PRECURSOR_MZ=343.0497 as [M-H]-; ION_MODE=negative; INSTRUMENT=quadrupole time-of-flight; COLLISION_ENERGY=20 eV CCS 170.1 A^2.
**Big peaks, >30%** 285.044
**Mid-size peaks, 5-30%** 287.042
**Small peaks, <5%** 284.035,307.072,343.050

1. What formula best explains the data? C17H13ClN2O4
2. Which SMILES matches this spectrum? N#CCc1ccc(C(=O)Nc2ccc(OCC(=O)O)c(Cl)c2)cc1
3. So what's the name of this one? 2-{2-chloro-4-[4-(cyanomethyl)benzamido]phenoxy}acetic acid
